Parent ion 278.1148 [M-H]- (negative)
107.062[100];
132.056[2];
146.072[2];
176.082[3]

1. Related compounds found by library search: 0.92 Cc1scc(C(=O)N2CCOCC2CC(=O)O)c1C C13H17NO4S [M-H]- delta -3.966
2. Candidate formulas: C13H17N3O4 (+0.6 ppm), C10H18FN3O5 (-3.5 ppm), C8H17F4N3O3 (+5.3 ppm); 17 CHNOPSFCl formulas within 10 ppm
3. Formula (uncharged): C13H17N3O4
4. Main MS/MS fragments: 107.062 C6H7N2-
5. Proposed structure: C1(CC(=O)O)COCCN1C(=O)c1cnc(C)nc1C
6. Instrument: Bruker timsTOF Pro 2
7. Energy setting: 40 eV
8. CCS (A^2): 166.0
